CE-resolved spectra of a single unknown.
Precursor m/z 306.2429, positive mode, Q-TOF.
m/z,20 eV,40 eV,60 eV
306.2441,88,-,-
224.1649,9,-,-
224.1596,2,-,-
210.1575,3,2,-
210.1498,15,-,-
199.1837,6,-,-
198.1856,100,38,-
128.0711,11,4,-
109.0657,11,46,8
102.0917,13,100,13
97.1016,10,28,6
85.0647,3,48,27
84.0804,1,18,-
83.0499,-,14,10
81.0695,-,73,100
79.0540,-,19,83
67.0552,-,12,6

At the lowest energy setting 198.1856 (C12H24NO+) is the base peak; at the highest, 81.0695 (C6H9+) is.
Q: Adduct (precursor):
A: [M+H-H2O]+
Q: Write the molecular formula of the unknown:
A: C19H33NO3
Q: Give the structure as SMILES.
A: CC1CCC(N(CC2CCCO2)C(=O)CC2(O)CCCC2)CC1
